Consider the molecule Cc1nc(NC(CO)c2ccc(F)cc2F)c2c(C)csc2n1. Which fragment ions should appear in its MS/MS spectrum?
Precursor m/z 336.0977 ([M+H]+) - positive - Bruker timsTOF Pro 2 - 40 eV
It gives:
**tall** 163.0331, 180.0599
**medium** 109.0455, 139.0351 [C8H5F2+]
**short** 137.0407 [C8H6FO+], 157.0470 [C8H7F2O+]
